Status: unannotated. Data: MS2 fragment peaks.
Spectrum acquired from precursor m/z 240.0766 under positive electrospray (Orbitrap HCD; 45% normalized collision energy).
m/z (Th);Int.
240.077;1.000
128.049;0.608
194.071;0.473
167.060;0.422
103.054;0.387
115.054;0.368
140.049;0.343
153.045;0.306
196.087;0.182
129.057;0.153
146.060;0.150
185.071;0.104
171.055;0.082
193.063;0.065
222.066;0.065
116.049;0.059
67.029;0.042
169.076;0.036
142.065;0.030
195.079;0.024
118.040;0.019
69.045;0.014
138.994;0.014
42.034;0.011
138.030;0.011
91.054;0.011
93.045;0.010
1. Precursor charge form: [M+H]+
2. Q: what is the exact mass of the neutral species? 239.0695
3. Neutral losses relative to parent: H2O (water) to 222.066; CO2 (carbon dioxide) to 196.087; CH2O2 (formic acid (or H2O + CO)) to 194.071
4. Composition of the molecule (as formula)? C13H9N3O2
5. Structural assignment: c1ccc(-c2ccnc3cc(C(=O)O)nn23)cc1
